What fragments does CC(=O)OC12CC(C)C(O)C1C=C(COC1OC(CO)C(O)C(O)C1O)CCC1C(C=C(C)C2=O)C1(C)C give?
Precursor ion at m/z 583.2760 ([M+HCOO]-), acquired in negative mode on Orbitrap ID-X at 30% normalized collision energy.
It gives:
	m/z: 44.9980; Int: 0.61
	m/z: 59.0136; Int: 0.78
	m/z: 71.0137; Int: 0.29
	m/z: 89.0242; Int: 0.43
	m/z: 101.0243; Int: 0.30
	m/z: 193.0501; Int: 0.24
	m/z: 261.0754; Int: 1.00
	m/z: 315.1945; Int: 0.31
